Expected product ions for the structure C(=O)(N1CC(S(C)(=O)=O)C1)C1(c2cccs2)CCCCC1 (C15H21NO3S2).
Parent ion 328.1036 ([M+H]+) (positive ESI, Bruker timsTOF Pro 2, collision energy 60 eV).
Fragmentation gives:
79.056 : 40 (C6H7+), 81.071 : 59 (C6H9+), 97.011 : 999 (C5H5S+), 123.027 : 76 (C7H7S+)
Collision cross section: 172.5
